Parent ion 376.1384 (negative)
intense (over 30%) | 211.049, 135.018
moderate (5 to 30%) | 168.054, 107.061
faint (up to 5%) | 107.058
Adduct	[M-H]-
Formula	C18H18F3N5O
Groups	nitrile; urea; benzene ring; piperidine; pyrazole; trifluoromethyl
Smiles	N#CC1CCN(C(=O)NCc2ccc(-n3ccc(C(F)(F)F)n3)cc2)CC1
Instrument	Bruker timsTOF Pro 2
Collision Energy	60 eV
Ccs	196.1
